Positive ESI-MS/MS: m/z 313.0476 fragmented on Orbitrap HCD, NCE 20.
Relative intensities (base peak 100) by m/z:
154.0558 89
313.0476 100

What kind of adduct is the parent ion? [M+H]+
Which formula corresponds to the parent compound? C13H13FN2O2S2
Give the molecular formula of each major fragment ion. 154.0558 C7H10N2S+
Moieties: sulfonamide, benzene ring, thiazole, aryl fluoride
What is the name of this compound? 4-fluoro-N-(4,5,6,7-tetrahydro-1,3-benzothiazol-2-yl)benzenesulfonamide
Report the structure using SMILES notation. O=S(=O)(Nc1nc2c(s1)CCCC2)c1ccc(F)cc1
